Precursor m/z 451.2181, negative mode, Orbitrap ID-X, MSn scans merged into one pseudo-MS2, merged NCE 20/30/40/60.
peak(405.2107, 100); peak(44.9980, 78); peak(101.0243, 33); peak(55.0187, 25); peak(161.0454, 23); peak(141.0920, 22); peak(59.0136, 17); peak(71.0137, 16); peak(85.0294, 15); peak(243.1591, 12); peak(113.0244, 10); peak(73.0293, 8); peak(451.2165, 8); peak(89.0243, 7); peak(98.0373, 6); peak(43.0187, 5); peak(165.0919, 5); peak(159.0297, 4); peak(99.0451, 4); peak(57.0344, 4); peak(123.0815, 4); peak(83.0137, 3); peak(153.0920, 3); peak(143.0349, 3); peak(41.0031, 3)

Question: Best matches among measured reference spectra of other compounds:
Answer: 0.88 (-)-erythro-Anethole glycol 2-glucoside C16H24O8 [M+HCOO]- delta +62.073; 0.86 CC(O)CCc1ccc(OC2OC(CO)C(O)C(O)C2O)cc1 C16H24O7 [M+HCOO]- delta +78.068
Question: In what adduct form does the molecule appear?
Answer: [M+HCOO]-
Question: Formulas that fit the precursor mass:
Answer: C19H34O9 (-0.9 ppm), C23H35ClN2S (-2.6 ppm), C18H32F2N4O2S (-3.7 ppm); 37 CHNOPSFCl formulas within 5 ppm
Question: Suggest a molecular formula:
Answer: C19H34O9
Question: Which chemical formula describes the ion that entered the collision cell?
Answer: C20H35O11-
Question: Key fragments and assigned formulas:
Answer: 161.0454 C6H9O5-, 141.0920 C8H13O2-, 101.0243 C4H5O3-, 55.0187 C3H3O-, 44.9980 CHO2-
Question: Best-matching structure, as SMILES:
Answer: CC(O)C=CC1(O)C(C)C(O)C(OC2OC(CO)C(O)C(O)C2O)CC1(C)C
